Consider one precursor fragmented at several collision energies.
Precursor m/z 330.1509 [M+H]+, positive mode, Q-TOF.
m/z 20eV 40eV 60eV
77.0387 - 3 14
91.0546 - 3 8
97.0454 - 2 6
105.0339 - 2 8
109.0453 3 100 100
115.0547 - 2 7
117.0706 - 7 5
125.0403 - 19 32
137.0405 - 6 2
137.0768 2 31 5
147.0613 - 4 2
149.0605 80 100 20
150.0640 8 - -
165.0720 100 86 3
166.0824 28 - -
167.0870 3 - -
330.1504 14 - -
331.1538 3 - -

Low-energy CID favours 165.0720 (C10H10FO+), whereas high-energy CID favours 109.0453 (C7H6F+).
{"fragments": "165.0720 C10H10FO+, 137.0768 C9H10F+, 125.0403 C7H6FO+, 109.0453 C7H6F+, 77.0387 C6H5+", "formula": "C19H20FNO3", "smiles": "Fc1ccc2c(c1)C(NCc1cccc3c1OCCO3)CCCO2"}
